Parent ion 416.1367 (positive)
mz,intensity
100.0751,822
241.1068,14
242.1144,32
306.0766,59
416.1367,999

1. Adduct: [M+H]+
2. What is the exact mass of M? 415.1299
3. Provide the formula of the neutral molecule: C21H22ClN3O4
4. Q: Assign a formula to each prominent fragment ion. 100.0751 C5H10NO+
5. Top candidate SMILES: CC(Oc1ccccc1Cl)C(=O)Nc1ccc2onc(CN3CCOCC3)c2c1
6. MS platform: Orbitrap ID-X
7. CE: NCE 20%
